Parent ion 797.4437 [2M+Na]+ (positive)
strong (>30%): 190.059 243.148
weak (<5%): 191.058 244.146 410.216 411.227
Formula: C20H29N5O3
Fragments: 410.216 C20H29N5NaO3+; 243.148 C13H20N2NaO+; 190.059 C7H9N3NaO2+
Rdbe: 9
Smiles: COCCn1ccc(NC(=O)NC2CN(Cc3ccccc3)CCC2CO)n1
Instrument: Bruker timsTOF Pro 2
Collision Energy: 60 eV
Ccs: 253.5
